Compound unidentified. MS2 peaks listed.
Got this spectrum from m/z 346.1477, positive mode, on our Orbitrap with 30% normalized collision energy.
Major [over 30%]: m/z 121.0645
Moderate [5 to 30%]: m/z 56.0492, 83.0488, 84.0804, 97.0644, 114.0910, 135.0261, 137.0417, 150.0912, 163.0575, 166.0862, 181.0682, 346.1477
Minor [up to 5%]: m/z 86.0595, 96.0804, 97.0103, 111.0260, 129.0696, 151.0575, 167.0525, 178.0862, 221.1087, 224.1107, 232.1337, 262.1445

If [M+H]+ is correct, the neutral compound is 346.1477 - 1.0073 = 345.1404 Da.
Candidates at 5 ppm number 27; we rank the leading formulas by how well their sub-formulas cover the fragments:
C19H23NO3S +1.6 ppm, 100%
C16H24FNO4S -1.7 ppm, 100%
C13H24N5O2PS +4.6 ppm, 100%
C12H23N7OS2 -0.4 ppm, 99%
C14H24ClN5OS +4.1 ppm, 99%
While C19H23NO3S and C16H24FNO4S explain an equal share of the peaks, the assignment goes to C19H23NO3S (+1.6 ppm, RDBE 9).
Top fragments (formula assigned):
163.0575 C10H11S+, loss of C9H13NO3
137.0417 C8H9S+, loss of C11H15NO3
135.0261 C8H7S+, loss of C11H17NO3
121.0645 C8H9O+, loss of C11H15NO2S
97.0644 C6H9O+, loss of C13H15NO2S
83.0488 C5H7O+, loss of C14H17NO2S
56.0492 C3H6N+, loss of C16H18O3S
Formula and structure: C19H23NO3S; CC(Oc1ccccc1)C(=O)NCC1(c2cccs2)CCOCC1
